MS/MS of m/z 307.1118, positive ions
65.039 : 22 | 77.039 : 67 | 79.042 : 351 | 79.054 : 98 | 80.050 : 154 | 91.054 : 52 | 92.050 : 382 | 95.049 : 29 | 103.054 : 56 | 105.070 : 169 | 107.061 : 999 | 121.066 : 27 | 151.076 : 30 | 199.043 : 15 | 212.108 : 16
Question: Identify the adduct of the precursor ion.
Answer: [M+H]+
Question: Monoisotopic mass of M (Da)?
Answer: 306.1038
Question: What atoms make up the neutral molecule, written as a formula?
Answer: C15H18N2O3S
Question: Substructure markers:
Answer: 121.066 = methoxybenzyl; 91.054 = benzyl/tropylium; 77.039 = phenyl
Question: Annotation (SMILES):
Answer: CCc1ccc(OC)c(S(=O)(=O)NCc2cccnc2)c1
Question: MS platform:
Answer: Bruker timsTOF Pro 2
Question: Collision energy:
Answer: 40 eV
Question: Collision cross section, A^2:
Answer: 177.2
